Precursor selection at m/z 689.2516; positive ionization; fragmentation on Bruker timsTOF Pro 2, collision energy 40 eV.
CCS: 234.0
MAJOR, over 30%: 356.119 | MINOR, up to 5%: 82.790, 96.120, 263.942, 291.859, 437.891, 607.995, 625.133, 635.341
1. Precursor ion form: [2M+Na]+
2. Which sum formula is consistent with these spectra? C14H18F3N3O3
